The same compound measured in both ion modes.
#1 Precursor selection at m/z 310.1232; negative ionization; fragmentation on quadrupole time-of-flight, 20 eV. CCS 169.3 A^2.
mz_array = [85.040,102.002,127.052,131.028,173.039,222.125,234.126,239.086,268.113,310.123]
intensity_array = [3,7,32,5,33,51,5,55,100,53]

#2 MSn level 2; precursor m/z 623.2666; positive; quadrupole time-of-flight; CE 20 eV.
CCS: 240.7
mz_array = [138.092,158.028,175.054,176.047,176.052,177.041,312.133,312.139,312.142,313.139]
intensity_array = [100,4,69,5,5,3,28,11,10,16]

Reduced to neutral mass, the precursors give 311.1305 from 310.1232 as [M-H]-; 311.1297 from 623.2666 as [2M+H]+.
Anyone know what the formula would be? C14H21N3O3S. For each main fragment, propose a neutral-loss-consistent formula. from the [2M+H]+ precursor, 158.028 C6H8NO2S+; 138.092 C8H12NO+. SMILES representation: CC(=O)N1CSCC1C(=O)NC(C)(C)c1c(C)noc1C.
